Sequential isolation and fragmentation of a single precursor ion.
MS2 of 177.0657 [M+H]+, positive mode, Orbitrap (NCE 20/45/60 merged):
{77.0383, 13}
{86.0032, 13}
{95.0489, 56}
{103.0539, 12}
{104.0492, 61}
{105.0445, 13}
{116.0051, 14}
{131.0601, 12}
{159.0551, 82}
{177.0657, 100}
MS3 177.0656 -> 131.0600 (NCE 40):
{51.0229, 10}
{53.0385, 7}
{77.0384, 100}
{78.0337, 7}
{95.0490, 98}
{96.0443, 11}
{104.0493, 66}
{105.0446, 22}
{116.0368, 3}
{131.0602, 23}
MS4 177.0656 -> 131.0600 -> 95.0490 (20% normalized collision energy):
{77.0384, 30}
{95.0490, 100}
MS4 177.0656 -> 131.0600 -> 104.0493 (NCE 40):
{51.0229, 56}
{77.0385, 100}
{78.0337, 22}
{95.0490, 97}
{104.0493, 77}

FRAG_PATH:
C9H9N2O2+ -(CH2O2)-> C8H7N2+ -(CHN)-> C7H6N+
Q: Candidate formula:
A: C9H8N2O2
Q: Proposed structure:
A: n1[nH]c2ccc(C)cc2c1C(=O)O
Q: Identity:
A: 5-methyl-1h-indazole-3-carboxylic acid
